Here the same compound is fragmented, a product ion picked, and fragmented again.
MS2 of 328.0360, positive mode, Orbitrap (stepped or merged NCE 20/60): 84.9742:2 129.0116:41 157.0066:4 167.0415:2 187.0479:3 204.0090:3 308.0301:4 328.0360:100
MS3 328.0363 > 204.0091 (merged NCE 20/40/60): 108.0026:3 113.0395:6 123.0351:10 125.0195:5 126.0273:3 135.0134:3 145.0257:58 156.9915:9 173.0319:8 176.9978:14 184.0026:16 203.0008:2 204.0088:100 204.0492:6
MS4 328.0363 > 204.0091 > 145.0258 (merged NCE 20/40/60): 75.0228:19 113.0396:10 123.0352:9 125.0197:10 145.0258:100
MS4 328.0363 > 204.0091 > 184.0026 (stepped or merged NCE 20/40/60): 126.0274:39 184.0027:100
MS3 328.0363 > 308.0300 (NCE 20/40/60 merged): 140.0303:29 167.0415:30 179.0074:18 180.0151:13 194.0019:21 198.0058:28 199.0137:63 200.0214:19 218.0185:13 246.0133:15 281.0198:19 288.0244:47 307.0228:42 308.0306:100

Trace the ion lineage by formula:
C13H9F3N3O2S+ -(FH)-> C13H8F2N3O2S+
How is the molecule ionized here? [M+H]+
Which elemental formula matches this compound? C13H8F3N3O2S
Report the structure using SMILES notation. O=c1cc(O)[nH]c2nc(Nc3cccc(C(F)(F)F)c3)sc12
